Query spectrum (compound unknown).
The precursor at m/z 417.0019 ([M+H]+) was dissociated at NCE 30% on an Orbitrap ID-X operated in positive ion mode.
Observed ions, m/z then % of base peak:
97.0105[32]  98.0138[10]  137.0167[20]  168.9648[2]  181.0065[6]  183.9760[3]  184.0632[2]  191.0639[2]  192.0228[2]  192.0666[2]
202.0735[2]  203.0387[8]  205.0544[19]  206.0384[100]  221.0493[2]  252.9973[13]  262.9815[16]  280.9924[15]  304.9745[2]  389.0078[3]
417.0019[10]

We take [M+H]+, so the intact neutral weighs 417.0019 - 1.0073 = 415.9946 Da.
Allowing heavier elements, C17H13BrN4O2S fits at +0.9 ppm (RDBE 13).
The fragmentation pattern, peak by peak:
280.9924 C11H10BrN2O2+, loss of C6H4N2S
262.9815 C11H8BrN2O+, loss of C6H6N2OS
206.0384 C9H8N3OS+, loss of C8H6BrNO
205.0544 C9H9N4S+, loss of C8H5BrO2
137.0167 C6H5N2S+, loss of C11H9BrN2O2
Here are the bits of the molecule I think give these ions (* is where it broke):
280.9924 *C(=O)N1CCNC(=O)C1c1cccc(Br)c1
206.0384 *CCN(*)C(=O)c1nc2cccnc2s1
137.0167 *c1nc2cccnc2s1
Compound: O=C1NCCN(C(=O)c2nc3cccnc3s2)C1c1cccc(Br)c1; Formula: C17H13BrN4O2S
